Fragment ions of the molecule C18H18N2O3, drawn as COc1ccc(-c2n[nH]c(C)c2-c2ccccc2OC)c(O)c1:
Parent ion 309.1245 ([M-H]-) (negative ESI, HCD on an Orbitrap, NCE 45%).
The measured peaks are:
108.0216 <0.05>(C6H4O2-)  235.0870 <0.05>(C15H11N2O-)  251.0815 <0.08>(C15H11N2O2-)  263.0821 <0.11>(C16H11N2O2-)  266.1062 <0.15>(C16H14N2O2-)  278.0685 <0.04>(C16H10N2O3-)  279.0778 <0.09>(C16H11N2O3-)  293.0931 <0.37>(C17H13N2O3-)  294.1011 <1.00>(C17H14N2O3-)  309.1252 <0.06>(C18H17N2O3-)
